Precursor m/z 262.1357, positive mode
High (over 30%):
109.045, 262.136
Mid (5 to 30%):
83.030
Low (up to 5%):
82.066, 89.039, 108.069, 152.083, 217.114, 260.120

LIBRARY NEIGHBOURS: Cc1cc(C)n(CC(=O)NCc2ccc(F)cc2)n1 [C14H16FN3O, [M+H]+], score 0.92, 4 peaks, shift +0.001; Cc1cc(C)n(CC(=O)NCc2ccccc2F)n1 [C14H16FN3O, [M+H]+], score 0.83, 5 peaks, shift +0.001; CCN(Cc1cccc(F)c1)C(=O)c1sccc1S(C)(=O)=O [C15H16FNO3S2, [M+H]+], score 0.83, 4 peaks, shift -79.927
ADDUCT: [M+H]+
NEUTRAL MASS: 261.1277
FORMULA: C14H16FN3O
GROUPS: tertiary amine; benzene ring; piperidine; aryl fluoride
SMILES: Fc1cccc(CN2CCC(c3nnco3)CC2)c1
INSTRUMENT: Bruker timsTOF Pro 2
COLLISION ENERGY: 20/40/60 eV combined
CCS: 156.1
